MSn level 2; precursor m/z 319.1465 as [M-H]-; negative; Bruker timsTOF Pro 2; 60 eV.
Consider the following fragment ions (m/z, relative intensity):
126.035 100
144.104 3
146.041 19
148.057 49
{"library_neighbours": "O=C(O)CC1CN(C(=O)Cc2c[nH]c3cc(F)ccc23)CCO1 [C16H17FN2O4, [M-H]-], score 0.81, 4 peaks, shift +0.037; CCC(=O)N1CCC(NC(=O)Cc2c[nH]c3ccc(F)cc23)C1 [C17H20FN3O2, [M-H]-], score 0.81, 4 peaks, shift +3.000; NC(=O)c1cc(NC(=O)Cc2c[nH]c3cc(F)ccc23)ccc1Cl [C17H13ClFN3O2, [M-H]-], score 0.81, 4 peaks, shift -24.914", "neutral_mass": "320.1536", "formula": "C17H21FN2O3", "smiles": "N(CC(CC)(CC)C(=O)O)C(=O)Cc1c[nH]c2ccc(F)cc12"}
